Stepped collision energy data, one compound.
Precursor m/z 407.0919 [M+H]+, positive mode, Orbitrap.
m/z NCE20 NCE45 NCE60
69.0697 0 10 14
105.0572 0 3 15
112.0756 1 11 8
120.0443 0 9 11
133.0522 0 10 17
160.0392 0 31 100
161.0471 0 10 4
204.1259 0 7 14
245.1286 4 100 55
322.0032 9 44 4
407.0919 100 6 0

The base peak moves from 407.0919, C20H21Cl2N2O3+, at the lowest energy to 160.0392, C9H6NO2+, at the highest.
{"formula": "C20H20Cl2N2O3", "smiles": "O=C(COc1ccc(Cl)cc1Cl)Nc1ccc(C(=O)N2CCCCC2)cc1"}
